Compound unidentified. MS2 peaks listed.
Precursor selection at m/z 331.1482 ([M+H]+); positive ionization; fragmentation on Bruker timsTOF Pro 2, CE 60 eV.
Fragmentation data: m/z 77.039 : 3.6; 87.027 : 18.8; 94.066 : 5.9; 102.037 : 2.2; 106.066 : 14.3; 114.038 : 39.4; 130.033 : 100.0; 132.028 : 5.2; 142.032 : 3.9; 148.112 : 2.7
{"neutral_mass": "330.1402", "precursor_ion": "C18H23N2O2S+", "fragments": "142.032 C6H8NOS+; 130.033 C5H8NOS+; 114.038 C5H8NS+; 106.066 C7H8N+; 94.066 C6H8N+; 77.039 C6H5+", "diagnostic_ions": "77.039 = phenyl", "formula": "C18H22N2O2S", "rdbe": "9", "groups": "amide; benzene ring; thiazole", "smiles": "Cc1sc(=O)n(CCC(=O)N(CC2CC2)c2ccccc2)c1C", "name": "N-(cyclopropylmethyl)-3-(4,5-dimethyl-2-oxo-2,3-dihydro-1,3-thiazol-3-yl)-N-phenylpropanamide"}
